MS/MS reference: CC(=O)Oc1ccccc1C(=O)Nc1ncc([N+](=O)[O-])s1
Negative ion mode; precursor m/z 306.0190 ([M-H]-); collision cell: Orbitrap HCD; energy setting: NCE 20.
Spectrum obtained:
264.0074 12
217.0069 5
185.9968 100
138.9965 6
